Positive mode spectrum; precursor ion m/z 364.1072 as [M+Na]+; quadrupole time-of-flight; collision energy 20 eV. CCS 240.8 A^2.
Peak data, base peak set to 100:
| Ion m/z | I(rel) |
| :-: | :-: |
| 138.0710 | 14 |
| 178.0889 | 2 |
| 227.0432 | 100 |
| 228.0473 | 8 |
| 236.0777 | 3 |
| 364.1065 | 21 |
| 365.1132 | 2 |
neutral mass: 341.1176
formula: C18H16FN3O3
fragments: 236.0777 C12H11N3NaO+, 227.0432 C10H8N2NaO3+, 138.0710 C8H9FN+
smiles: Cc1cc(NCc2noc(C3COc4ccccc4O3)n2)ccc1F
